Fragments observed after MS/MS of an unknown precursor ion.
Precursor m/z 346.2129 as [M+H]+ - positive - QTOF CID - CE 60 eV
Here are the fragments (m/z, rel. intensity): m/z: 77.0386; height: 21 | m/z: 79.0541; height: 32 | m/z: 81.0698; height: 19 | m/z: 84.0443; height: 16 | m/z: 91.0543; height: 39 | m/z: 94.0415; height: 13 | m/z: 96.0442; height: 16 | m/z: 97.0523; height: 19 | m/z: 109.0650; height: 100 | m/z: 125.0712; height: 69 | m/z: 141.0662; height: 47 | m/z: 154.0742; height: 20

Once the [M+H]+ adduct is accounted for, M = 346.2129 - 1.0073 = 345.2056 Da.
Got 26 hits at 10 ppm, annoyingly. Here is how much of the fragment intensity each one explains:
C19H27N3O3 +1.1 ppm, 100%
C16H28FN3O4 -2.2 ppm, 100%
C14H28ClN7O +3.6 ppm, 100%
C13H28N7O2P +4.1 ppm, 100%
C12H24FN9O2 +5.6 ppm, 100%
Parsimony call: C19H27N3O3 (+1.1 ppm, RDBE 8) beats C16H28FN3O4, which covers the fragments equally but needs more heteroatom kinds.
Fragment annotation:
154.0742 C7H10N2O2+, loss of C12H18NO
141.0662 C6H9N2O2+, loss of C13H19NO
125.0712 C6H9N2O+, loss of C13H19NO2
109.0650 C7H9O+, loss of C12H19N3O2
91.0543 C7H7+, loss of C12H21N3O3
81.0698 C6H9+, loss of C13H19N3O3
79.0541 C6H7+, loss of C13H21N3O3
77.0386 C6H5+, loss of C13H23N3O3
Substructures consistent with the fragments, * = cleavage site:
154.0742 *Cc1cc(=O)n(C)c(=O)n1C
141.0662 *c1cc(=O)n(C)c(=O)n1C
109.0650 *C(*)c1ccc(CC)o1
The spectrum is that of 6-{[2-(5-ethylfuran-2-yl)azepan-1-yl]methyl}-1,3-dimethyl-1,2,3,4-tetrahydropyrimidine-2,4-dione, C19H27N3O3, SMILES CCc1ccc(C2CCCCCN2Cc2cc(=O)n(C)c(=O)n2C)o1.
Because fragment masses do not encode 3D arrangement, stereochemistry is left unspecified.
